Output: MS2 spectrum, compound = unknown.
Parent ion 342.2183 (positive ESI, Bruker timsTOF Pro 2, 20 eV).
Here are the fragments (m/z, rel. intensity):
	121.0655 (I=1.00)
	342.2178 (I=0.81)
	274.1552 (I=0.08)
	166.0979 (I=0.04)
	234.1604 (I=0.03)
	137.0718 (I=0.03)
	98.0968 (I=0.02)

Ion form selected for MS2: [M+H]+
State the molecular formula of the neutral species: C20H27N3O2
In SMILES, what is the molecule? COc1ccc(CN(C(=O)CCc2cnn(C)c2)C(C)C2CC2)cc1
